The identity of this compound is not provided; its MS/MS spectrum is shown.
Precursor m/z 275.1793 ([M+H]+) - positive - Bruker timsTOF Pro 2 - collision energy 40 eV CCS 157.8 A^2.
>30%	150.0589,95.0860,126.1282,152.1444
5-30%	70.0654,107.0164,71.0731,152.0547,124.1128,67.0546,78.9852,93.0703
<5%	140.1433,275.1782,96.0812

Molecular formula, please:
C13H26N2O2S
Putative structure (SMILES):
CN1CCN(CCS(C)(=O)=O)C2(CCCCC2)C1
